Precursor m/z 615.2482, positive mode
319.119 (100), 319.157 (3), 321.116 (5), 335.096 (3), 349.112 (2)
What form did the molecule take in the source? [2M+Na]+. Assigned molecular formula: C15H21ClN2O2. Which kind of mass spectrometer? Bruker timsTOF Pro 2. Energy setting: 20 eV. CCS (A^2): 232.3.
